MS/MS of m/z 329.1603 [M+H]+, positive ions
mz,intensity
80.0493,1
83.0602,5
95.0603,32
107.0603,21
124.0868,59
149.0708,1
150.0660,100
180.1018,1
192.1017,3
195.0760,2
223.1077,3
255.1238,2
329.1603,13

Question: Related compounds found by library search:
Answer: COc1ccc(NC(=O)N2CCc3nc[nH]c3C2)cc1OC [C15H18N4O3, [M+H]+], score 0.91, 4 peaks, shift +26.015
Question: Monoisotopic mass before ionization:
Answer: 328.1535
Question: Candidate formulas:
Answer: C17H20N4O3 (-1.6 ppm), C10H20N10OS (-3.7 ppm), C10H26ClN6O2P (-4.0 ppm); 23 CHNOPSFCl formulas within 5 ppm
Question: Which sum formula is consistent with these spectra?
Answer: C17H20N4O3
Question: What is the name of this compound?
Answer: ETHYL 2-[4-({1H,4H,5H,6H,7H-IMIDAZO[4,5-C]PYRIDINE-5-CARBONYL}AMINO)PHENYL]ACETATE
Question: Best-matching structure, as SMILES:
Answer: CCOC(=O)Cc1ccc(NC(=O)N2CCc3nc[nH]c3C2)cc1
Question: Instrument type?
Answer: Orbitrap ID-X
Question: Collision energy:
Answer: 30% (normalized)
